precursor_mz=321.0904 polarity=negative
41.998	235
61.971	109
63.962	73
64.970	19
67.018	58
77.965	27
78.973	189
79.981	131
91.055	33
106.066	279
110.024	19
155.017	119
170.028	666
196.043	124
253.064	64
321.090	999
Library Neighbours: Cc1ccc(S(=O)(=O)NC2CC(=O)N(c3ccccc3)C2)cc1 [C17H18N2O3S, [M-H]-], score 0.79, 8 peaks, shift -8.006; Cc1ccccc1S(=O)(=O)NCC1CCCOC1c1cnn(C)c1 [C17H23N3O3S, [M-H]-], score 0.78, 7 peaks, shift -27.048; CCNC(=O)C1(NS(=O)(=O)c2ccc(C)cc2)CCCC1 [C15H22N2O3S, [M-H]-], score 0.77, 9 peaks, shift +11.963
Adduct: [M-H]-
Neutral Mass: 322.0987
Candidate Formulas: C14H21F2O2PS (+2.7 ppm), C15H18N2O4S (-3.3 ppm), C9H17F3N2O7 (-3.4 ppm), C12H20Cl2N4O2 (+4.2 ppm); 35 CHNOPSFCl formulas within 5 ppm
Formula: C15H18N2O4S
Fragments: 170.028 C7H8NO2S-; 106.066 C7H8N-; 41.998 CNO-
Diagnostic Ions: 41.998 = cyanate
Smiles: Cc1ccc(S(=O)(=O)NCCCNC(=O)c2ccco2)cc1
Instrument: Orbitrap ID-X, MSn scans merged into one pseudo-MS2
Collision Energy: NCE 20/40/45/60 merged
